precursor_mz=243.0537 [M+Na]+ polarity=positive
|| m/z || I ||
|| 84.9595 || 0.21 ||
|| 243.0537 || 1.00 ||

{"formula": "C11H9FN2O2", "precursor_ion": "C11H9FN2NaO2+", "instrument": "Orbitrap ID-X", "collision_energy": "merged NCE 15/20/60"}
